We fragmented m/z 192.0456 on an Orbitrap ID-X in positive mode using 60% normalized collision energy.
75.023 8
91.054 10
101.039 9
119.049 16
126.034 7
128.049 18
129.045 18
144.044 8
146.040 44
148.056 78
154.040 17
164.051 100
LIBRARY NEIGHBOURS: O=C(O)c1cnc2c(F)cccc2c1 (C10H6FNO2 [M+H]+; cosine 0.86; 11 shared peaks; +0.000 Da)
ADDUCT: [M+H]+
FORMULA: C10H6FNO2
FRAGMENTS: 164.051 C9H7FNO+, 148.056 C9H7FN+, 146.040 C9H5FN+
SMILES: O=C(O)c1cnc2ccc(F)cc2c1
